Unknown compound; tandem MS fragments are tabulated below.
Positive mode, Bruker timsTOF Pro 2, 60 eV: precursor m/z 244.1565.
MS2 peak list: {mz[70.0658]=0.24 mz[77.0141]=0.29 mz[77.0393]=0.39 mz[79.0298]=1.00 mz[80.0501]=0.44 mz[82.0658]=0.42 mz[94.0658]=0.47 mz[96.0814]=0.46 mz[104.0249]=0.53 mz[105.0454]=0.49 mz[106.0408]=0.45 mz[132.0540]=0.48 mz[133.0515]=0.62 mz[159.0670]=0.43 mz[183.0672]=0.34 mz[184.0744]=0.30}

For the [M+H]+ case the neutral comes to 244.1565 - 1.0073 = 243.1492 Da.
Note: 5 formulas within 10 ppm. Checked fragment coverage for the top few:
C10H18FN5O -1.3 ppm, 46%
C13H17N5 +3.4 ppm, 89%
C12H21NO4 +8.9 ppm, 37%
Top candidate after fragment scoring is C13H17N5 at +3.4 ppm with RDBE 8.
What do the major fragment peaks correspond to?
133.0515 C6H5N4+, loss of C7H13N
105.0454 C6H5N2+, loss of C7H13N3
104.0249 C5H2N3+, loss of C8H16N2
94.0658 C6H8N+, loss of C7H10N4
79.0298 C4H3N2+, loss of C9H15N3
Each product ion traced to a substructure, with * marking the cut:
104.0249 *c1nccnc1C#N
79.0298 *c1nccnc1*
Pretty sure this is CN1C2CCC1CN(c1nccnc1C#N)CC2 - formula checks out as C13H17N5.
